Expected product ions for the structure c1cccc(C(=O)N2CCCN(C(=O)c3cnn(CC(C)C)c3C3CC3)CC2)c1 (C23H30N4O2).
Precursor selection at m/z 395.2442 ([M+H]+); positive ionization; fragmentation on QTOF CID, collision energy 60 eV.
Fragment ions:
Ion at 107.061, int. 100 | Ion at 80.050, int. 46 | Ion at 135.056, int. 36 | Ion at 163.124, int. 12 | Ion at 105.036, int. 5 | Ion at 191.119, int. 4 |
Ion at 108.045, int. 3
